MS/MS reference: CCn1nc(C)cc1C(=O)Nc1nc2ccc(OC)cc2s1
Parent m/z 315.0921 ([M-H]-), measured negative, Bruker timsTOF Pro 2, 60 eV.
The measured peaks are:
108.975[11]; 120.999[10] = C6H3NS-; 135.986[100]; 150.002[8] = C7H4NOS-; 162.997[77] = C7H3N2OS-
164.005[34] = C7H4N2OS-; 190.992[21] = C8H3N2O2S-; 215.029[11]
CCS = 179.0
